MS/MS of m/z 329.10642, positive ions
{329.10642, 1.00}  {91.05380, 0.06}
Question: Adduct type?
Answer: [M+H]+
Question: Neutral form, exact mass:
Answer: 328.0994
Question: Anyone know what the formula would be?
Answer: C16H16N4O2S
Question: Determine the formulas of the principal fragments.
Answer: 91.05380 C7H7+
Question: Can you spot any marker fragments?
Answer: 91.05380 = benzyl/tropylium
Question: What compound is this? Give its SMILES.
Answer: Cc1nsc(N2CC3C(=O)N(Cc4ccccc4)C(=O)C3C2)n1
Question: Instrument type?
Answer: Orbitrap ID-X
Question: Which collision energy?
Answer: 20% (normalized)
